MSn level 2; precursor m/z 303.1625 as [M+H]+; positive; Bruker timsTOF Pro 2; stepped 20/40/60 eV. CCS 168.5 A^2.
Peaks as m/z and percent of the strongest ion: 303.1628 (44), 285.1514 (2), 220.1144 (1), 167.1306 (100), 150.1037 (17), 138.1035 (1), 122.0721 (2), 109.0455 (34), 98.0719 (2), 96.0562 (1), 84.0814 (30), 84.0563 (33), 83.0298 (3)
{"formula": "C16H19FN4O", "groups": "amide; benzene ring; piperidine; aryl fluoride", "smiles": "Cc1nc(C2CCCCN2C(=O)Cc2ccccc2F)n[nH]1"}
